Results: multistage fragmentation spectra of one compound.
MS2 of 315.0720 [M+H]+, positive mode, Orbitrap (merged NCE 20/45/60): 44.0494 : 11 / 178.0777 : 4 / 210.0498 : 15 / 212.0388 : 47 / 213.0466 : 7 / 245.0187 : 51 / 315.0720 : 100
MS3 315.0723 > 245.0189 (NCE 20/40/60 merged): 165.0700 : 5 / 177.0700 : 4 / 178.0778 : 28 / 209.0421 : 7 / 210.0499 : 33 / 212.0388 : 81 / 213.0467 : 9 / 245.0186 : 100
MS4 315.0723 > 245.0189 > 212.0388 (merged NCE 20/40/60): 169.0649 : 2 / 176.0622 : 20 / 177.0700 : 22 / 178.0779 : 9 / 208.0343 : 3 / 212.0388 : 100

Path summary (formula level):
C17H16ClN2S+ -(C3H6N2)-> C14H10ClS+ -(HS)-> C14H9Cl+
- Write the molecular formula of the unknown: C17H15ClN2S
- Annotated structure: Clc1ccc2c(c1)C(C1=NCCN1)c1ccccc1CS2
